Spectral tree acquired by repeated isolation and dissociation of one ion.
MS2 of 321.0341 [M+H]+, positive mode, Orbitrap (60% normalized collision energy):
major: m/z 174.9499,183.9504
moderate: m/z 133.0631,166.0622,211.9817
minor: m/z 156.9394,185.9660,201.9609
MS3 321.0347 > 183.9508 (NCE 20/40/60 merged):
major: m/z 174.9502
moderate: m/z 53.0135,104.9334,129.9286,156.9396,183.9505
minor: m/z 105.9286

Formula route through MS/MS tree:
C13H14BrN4O+ -(C8H11NO)-> C5H3BrN3+
FORMULA	C13H13BrN4O
SMILES	Cc1cc(OC2CN(c3ncc(Br)cn3)C2)ccn1
